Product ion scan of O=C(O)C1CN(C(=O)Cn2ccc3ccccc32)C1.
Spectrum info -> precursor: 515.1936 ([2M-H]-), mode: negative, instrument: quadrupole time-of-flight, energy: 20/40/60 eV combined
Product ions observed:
mz[82.031] = 10 "C4H4NO-"
mz[100.040] = 8 "C4H6NO2-"
mz[116.049] = 5 "C8H6N-"
mz[213.103] = 50 "C13H13N2O-"
mz[257.094] = 100 "C14H13N2O3-"
CCS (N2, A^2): 223.0
